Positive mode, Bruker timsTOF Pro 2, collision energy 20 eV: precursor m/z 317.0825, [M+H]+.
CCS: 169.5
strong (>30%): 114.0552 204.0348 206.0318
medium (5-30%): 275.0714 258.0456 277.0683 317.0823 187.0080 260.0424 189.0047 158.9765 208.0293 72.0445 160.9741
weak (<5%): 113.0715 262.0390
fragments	275.0714 C12H17Cl2N2O+, 258.0456 C12H14Cl2NO+, 204.0348 C9H12Cl2N+, 187.0080 C9H9Cl2+, 114.0552 C5H8NO2+
formula	C14H18Cl2N2O2
smiles	CC(=O)NCCC(=O)NCC(C)c1c(Cl)cccc1Cl
